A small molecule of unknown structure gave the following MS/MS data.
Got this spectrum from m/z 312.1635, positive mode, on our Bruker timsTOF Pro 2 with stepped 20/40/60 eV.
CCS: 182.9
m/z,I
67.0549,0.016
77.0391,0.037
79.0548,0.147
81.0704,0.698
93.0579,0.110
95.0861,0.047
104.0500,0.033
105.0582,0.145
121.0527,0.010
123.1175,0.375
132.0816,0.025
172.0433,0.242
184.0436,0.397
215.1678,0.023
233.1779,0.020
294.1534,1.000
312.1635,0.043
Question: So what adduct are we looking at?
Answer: [M+H]+
Question: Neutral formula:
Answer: C16H25NO3S
Question: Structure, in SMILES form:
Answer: C(CCNc1ccc(S(C)(=O)=O)cc1)C1CCCCC1O
Question: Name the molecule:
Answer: 2-{3-[(4-methanesulfonylphenyl)amino]propyl}cyclohexan-1-ol
